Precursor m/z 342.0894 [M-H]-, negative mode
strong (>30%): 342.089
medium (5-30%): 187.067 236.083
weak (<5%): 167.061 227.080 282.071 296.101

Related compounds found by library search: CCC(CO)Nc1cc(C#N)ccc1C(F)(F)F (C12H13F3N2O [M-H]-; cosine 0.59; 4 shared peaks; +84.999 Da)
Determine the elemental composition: C15H16F3N3OS
Major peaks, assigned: 187.067 C11H8FN2-
Neutral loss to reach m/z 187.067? C4H7F2NOS
Molecular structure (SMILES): O=C(NCCc1c(C(F)(F)F)[nH]c2ccccc12)C1CSCN1
Which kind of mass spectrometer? Orbitrap ID-X
Collision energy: NCE 20%
